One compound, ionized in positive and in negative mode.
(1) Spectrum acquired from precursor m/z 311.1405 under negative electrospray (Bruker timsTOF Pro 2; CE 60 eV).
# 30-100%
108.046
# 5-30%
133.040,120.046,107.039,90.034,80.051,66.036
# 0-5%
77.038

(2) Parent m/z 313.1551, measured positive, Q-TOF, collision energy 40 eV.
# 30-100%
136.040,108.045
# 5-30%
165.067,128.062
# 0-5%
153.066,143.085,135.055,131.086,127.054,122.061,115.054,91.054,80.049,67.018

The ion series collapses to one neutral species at 312.1478 from 311.1405 as [M-H]-; 312.1478 from 313.1551 as [M+H]+.
Formula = C18H20N2O3
Fragments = from the [M+H]+ precursor, 165.067 C8H9N2O2+; 136.040 C7H6NO2+; 128.062 C10H8+; 108.045 C6H6NO+; 91.054 C7H7+
Smiles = Cc1cc(C(=O)NCC2CCOC2c2ccccc2)cc(O)n1
